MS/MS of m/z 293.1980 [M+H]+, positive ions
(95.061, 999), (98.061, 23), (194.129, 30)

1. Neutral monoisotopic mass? 292.1899
2. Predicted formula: C15H24N4O2
3. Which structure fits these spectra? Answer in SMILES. COC1CC(C(=O)N2CCCC2)N(Cc2ccnn2C)C1
4. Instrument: Bruker timsTOF Pro 2
5. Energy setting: 40 eV
6. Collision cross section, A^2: 166.0
